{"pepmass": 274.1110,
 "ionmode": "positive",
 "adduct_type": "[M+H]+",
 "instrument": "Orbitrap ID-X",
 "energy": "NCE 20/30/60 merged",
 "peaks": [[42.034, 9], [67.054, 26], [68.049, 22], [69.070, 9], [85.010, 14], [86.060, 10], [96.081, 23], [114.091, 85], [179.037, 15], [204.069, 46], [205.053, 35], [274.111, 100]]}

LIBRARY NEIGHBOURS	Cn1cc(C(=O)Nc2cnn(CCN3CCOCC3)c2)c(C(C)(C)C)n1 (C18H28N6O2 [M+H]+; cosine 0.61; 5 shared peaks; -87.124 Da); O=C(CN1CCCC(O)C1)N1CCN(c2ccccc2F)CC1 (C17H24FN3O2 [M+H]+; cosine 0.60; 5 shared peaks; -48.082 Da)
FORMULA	C12H19NO4S
SMILES	O=C(C1CCCCS1(=O)=O)N1CCOCC12CC2
